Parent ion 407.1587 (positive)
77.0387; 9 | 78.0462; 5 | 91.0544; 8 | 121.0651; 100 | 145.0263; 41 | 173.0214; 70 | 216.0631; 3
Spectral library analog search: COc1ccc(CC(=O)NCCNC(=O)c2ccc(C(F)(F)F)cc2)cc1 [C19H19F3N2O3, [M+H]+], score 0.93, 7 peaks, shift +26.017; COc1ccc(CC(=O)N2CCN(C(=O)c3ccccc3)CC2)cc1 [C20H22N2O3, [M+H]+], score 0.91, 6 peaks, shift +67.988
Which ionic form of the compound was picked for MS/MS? [M+H]+
What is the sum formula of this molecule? C21H21F3N2O3
Count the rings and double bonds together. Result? 11
Annotated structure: COc1ccc(CC(=O)N2CCN(C(=O)c3ccc(C(F)(F)F)cc3)CC2)cc1
Instrument: Bruker timsTOF Pro 2
Collision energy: 60 eV
CCS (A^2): 202.6
